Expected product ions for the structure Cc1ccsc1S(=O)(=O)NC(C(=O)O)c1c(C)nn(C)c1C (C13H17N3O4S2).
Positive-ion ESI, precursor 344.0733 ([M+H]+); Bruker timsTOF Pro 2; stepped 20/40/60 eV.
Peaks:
idx | Product m/z | Relative intensity | label
1 | 82.066 | 7 | 
2 | 97.077 | 8 | C5H9N2+
3 | 107.061 | 8 | C6H7N2+
4 | 111.092 | 69 | C6H11N2+
5 | 121.077 | 7 | C7H9N2+
6 | 122.084 | 8 | C7H10N2+
7 | 124.088 | 26 | C6H10N3+
8 | 138.103 | 36 | C7H12N3+
9 | 139.087 | 17 | C7H11N2O+
10 | 160.973 | 12 | C5H5O2S2+
11 | 167.082 | 48 | C8H11N2O2+
12 | 344.074 | 100 | C13H18N3O4S2+
